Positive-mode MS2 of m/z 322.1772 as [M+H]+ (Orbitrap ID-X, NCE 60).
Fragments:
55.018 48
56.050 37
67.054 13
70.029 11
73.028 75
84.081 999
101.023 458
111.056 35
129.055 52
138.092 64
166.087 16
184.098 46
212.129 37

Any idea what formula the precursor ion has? C16H24N3O4+
Label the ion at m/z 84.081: C5H10N+
Anyone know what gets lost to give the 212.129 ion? C5H6N2O
Motif-indicating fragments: 84.081 = tetrahydropyridinium (piperidine type)
Suggest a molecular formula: C16H23N3O4
Degree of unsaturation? 7
What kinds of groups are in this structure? ester; amide; piperidine; pyrimidine
Proposed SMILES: CCOC(=O)CCC(=O)N1CCCC(Oc2ccnc(C)n2)C1
